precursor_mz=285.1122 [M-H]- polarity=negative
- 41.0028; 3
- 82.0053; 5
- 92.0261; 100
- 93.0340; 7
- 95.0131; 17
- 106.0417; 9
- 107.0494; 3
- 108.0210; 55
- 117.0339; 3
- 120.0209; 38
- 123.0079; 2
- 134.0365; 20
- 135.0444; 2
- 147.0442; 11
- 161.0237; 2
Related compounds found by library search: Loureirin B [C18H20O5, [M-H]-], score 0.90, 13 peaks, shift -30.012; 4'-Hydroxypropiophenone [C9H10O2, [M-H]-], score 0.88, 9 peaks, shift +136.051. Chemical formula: C17H18O4. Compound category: Phenylpropanoids and polyketides / Linear 1,3-diarylpropanoids. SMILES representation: COc1cccc(OC)c1CCC(=O)c1ccc(O)cc1. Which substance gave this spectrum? Cochinchinenin A. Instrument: Orbitrap ID-X. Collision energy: 60% (normalized).
